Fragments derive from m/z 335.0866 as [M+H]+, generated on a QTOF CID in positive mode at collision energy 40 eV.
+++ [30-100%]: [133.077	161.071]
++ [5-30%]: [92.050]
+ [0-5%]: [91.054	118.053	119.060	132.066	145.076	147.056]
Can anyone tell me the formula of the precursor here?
C16H16FN2O3S+
Precursor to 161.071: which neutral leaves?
C7H7FO2S
Composition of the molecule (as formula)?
C16H15FN2O3S
What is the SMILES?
Cc1cc(S(=O)(=O)N2CC(=O)N(C)c3ccccc32)ccc1F
Compound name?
4-(4-fluoro-3-methylbenzenesulfonyl)-1-methyl-1,2,3,4-tetrahydroquinoxalin-2-one
